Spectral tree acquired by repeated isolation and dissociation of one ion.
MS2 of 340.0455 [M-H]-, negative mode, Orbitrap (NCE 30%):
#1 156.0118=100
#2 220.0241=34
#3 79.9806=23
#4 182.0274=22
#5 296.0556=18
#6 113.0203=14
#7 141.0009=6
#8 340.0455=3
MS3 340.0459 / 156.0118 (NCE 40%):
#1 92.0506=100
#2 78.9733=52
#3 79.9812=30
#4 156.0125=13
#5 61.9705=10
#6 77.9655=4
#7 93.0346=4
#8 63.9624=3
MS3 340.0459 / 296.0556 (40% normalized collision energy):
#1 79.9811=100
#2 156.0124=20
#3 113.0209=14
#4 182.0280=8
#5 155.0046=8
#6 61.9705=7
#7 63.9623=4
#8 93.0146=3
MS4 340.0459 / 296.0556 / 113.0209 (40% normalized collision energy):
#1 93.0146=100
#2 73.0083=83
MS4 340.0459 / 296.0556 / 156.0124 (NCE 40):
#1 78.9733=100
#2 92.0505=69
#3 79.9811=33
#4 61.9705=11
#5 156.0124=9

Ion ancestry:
C15H12F2NO4S-, minus CO2 gives C14H12F2NO2S-, minus C8H9NO2S gives C6H3F2-
C15H12F2NO4S-, minus CO2 gives C14H12F2NO2S-, minus C8H6F2 gives C6H6NO2S-
- Give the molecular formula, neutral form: C15H13F2NO4S
- SMILES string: CC(NS(=O)(=O)c1cccc(C(=O)O)c1)c1cc(F)ccc1F
